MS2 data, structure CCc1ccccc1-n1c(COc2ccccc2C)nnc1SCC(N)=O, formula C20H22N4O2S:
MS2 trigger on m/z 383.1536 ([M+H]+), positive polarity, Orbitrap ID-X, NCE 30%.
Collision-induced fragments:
**INTENSE (above 30% of base peak)** 185.0951,186.1028 [C11H12N3+],218.0753 [C11H12N3S+]
**MODERATE (5-30%)** 190.0562,231.0833,258.0703 [C13H12N3OS+],366.1285 [C20H20N3O2S+]
**FAINT (below 5%)** 217.0674
